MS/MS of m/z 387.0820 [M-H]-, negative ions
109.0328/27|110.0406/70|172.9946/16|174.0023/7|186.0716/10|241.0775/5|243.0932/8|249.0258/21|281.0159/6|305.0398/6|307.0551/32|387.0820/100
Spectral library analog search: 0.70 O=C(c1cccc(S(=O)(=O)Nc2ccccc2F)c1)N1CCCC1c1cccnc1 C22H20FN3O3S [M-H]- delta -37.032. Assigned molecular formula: C19H17FN2O4S. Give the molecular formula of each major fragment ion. 305.0398 C14H10FN2O3S-, 110.0406 C6H5FN-. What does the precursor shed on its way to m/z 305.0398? C5H6O. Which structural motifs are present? amide; aniline nitrogen; sulfonamide; benzene ring; furan; aryl fluoride. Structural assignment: CN(Cc1ccco1)C(=O)c1cccc(S(=O)(=O)Nc2ccccc2F)c1. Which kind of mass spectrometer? Orbitrap ID-X. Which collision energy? merged NCE 20/45/60.
